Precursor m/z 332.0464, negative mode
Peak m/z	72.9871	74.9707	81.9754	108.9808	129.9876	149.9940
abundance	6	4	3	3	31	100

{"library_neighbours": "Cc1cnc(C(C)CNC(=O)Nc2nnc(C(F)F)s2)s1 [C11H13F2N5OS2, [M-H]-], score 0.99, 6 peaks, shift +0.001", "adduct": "[M-H]-", "formula": "C11H13F2N5OS2", "precursor_ion": "C11H12F2N5OS2-", "smiles": "Cc1cnc(C(C)(C)NC(=O)Nc2nnc(C(F)F)s2)s1", "name": "1-[5-(difluoromethyl)-1,3,4-thiadiazol-2-yl]-3-[2-(5-methyl-1,3-thiazol-2-yl)propan-2-yl]urea", "instrument": "Bruker timsTOF Pro 2", "collision_energy": "40 eV", "ccs": "176.3"}
